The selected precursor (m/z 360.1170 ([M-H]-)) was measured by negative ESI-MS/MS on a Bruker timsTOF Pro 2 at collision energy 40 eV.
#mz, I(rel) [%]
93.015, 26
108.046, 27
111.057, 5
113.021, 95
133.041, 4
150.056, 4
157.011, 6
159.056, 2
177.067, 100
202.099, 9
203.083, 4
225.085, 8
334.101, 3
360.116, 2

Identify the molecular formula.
C18H17F2N3O3
Which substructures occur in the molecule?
amide; benzene ring; pyridine; piperazine; aryl fluoride
Report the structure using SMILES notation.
Cc1cc(=O)c(C(=O)N2CCN(C(=O)c3ccc(F)cc3F)CC2)c[nH]1
What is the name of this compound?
5-[4-(2,4-difluorobenzoyl)piperazine-1-carbonyl]-2-methyl-1,4-dihydropyridin-4-one
